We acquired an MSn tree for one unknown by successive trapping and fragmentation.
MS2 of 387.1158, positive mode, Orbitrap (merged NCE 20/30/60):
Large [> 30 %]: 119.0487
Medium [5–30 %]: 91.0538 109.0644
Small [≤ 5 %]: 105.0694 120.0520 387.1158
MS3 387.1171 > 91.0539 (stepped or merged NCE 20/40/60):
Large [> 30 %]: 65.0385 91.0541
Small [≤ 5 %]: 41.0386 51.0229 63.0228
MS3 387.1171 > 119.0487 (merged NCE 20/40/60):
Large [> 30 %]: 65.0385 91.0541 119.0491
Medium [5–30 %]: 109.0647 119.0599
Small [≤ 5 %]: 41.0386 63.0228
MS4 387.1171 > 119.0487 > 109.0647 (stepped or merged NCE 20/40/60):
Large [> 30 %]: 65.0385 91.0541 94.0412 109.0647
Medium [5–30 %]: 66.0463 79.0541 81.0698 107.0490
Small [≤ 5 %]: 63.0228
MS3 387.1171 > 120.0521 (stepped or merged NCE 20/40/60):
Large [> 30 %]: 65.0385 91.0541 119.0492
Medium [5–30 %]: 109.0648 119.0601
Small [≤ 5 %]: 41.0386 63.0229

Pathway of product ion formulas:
C23H19N2O2S+ -(C16H12N2O2S)-> C7H7+
C23H19N2O2S+ -(C15H12N2OS)-> C8H7O+
{"adduct": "[M+H]+", "formula": "C23H18N2O2S", "smiles": "Cc1ccc(C(=O)CSc2nccn(-c3cccc4ccccc34)c2=O)cc1"}
